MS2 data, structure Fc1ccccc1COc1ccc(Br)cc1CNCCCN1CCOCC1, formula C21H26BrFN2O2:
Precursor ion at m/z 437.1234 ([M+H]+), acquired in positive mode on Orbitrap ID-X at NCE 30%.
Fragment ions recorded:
# above 30% of base peak
109.0445 [C7H6F+]; 128.1067 [C7H14NO+]
# 5-30%
100.0754 [C5H10NO+]; 214.0787 [C14H11FO+]; 292.9971 [C14H11BrFO+]; 350.0545 [C17H18BrFNO+]; 437.1227 [C21H27BrFN2O2+]
# below 5%
241.0094 [C10H12BrNO+]
